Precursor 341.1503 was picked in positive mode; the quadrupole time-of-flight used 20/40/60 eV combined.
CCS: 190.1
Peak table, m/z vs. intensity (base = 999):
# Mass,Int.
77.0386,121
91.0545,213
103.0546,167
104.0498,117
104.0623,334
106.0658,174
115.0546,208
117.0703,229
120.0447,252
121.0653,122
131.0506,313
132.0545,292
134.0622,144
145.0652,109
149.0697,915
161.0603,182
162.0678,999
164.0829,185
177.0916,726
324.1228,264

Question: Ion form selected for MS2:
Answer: [M+H]+
Question: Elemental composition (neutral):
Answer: C19H20N2O4
Question: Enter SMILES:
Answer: C=CCc1ccc(OCC(=O)Nc2cccc(C(N)=O)c2)c(OC)c1
Question: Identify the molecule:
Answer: 3-{2-[2-methoxy-4-(prop-2-en-1-yl)phenoxy]acetamido}benzamide
